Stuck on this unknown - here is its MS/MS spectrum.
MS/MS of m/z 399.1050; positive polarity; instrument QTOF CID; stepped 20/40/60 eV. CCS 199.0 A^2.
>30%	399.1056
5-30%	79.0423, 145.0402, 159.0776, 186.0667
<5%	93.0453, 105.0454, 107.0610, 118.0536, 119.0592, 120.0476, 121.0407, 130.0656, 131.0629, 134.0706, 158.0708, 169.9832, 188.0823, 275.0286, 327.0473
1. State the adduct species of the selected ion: [M+H]+
2. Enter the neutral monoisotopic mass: 398.0968
3. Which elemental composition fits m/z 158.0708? C9H8N3+
4. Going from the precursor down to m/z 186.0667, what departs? C10H12ClNS
5. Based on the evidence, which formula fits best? C20H19ClN4OS
6. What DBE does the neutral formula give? 13
7. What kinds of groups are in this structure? amide, thioether, benzene ring, pyridine, pyrazole, aryl chloride
8. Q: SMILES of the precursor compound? c1cc(-n2ncc(C(=O)N3CCC(C)Sc4ccc(Cl)cc43)c2C)ccn1
